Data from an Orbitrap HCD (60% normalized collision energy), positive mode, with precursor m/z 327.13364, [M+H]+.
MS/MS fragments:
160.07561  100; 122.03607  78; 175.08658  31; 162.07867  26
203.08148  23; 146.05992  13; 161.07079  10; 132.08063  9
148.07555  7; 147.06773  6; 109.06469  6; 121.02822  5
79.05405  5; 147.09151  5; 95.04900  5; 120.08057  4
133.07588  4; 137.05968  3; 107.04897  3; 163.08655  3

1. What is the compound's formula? C18H18N2O4
2. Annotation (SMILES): COc1ccccc1OCC(=O)Nc1ccc2c(c1)CC(=O)N2C
